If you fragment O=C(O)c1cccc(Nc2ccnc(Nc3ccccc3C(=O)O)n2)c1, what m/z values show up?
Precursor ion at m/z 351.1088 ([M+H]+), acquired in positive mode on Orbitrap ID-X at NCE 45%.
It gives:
big peaks [above 30% of base peak]: m/z 287.0928, 305.1032, 315.0876, 333.0981
mid-size peaks [5-30%]: m/z 168.0557, 169.0398, 172.0395, 186.0664, 189.0659, 259.0976, 261.0768, 261.1132, 277.1083, 289.1083, 306.0875, 351.1082
